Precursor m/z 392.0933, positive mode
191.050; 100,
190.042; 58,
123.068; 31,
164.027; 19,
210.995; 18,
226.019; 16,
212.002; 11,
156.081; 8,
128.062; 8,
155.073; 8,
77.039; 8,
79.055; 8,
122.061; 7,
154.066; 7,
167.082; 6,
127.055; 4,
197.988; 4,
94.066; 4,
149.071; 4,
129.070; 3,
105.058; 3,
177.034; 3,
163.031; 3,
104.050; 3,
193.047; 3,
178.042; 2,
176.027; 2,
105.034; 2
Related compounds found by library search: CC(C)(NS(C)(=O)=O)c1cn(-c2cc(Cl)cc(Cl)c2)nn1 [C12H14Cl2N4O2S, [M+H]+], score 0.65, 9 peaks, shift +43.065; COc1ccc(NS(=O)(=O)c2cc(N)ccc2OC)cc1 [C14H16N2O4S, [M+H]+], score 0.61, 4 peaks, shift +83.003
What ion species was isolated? [M+H]+
Formula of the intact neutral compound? C19H19Cl2N3O2
Fragmentation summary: 226.019 C11H10Cl2N+, 212.002 C10H8Cl2N+, 190.042 C11H9ClN+, 164.027 C9H7ClN+, 156.081 C11H10N+, 155.073 C11H9N+, 122.061 C7H8NO+, 77.039 C6H5+
What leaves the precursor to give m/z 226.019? C8H10N2O2
Can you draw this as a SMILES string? CCc1cc(C(=O)NCCc2c(C)[nH]c3c(Cl)ccc(Cl)c23)cc(=O)[nH]1
What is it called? N-[2-(4,7-dichloro-2-methyl-1H-indol-3-yl)ethyl]-6-ethyl-2-oxo-1,2-dihydropyridine-4-carboxamide
Which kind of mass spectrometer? Bruker timsTOF Pro 2
Collision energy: 60 eV
CCS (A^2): 183.3
